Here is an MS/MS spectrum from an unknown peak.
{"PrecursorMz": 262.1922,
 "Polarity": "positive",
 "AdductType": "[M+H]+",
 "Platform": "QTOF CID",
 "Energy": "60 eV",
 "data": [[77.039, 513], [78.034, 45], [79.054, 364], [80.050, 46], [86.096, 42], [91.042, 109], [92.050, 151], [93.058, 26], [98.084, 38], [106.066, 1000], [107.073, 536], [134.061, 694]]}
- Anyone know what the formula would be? C15H23N3O
- SMILES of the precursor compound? CCC1CN(C)CCN1C(=O)Cc1ccc(C)nc1
- What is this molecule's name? 1-(2-ethyl-4-methylpiperazin-1-yl)-2-(6-methylpyridin-3-yl)ethan-1-one
